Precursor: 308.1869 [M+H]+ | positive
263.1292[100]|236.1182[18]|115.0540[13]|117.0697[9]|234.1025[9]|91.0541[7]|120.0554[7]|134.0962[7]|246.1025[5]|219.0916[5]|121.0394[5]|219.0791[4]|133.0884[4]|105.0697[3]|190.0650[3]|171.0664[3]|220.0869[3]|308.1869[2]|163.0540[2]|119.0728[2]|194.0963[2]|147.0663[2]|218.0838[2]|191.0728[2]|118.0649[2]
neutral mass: 307.1797
formula: C18H21N5
precursor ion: C18H22N5+
smiles: Cc1ccc(C(CNc2ncnc3ncccc23)N(C)C)cc1
instrument: Orbitrap ID-X, MSn scans merged into one pseudo-MS2
collision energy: stepped or merged NCE 15/20/40/60
